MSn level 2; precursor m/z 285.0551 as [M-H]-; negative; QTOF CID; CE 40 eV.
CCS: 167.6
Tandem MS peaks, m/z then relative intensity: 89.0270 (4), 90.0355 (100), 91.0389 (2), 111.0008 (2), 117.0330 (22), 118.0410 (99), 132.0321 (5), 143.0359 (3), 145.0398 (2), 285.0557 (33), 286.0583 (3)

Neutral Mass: 286.0621
Precursor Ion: C14H10ClN4O-
Fragments: 118.0410 C6H4N3-, 117.0330 C8H5O-
Formula: C14H11ClN4O
Rdbe: 11
Groups: amide, benzene ring, aryl chloride
Smiles: O=C(NCc1ccc(Cl)cc1)c1cccc2nn[nH]c12
